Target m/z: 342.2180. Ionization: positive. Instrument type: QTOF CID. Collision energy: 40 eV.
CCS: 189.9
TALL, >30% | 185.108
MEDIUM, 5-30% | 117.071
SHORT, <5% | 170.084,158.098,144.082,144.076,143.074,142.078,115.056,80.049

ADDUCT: [M+H]+
FORMULA: C20H27N3O2
SMILES: c1c(C)nn(-c2ccc(CN3C(C)CCC(C(=O)O)C3C)cc2)c1C
NAME: rac-(2R,3R,6S)-1-{[4-(3,5-dimethyl-1H-pyrazol-1-yl)phenyl]methyl}-2,6-dimethylpiperidine-3-carboxylic acid
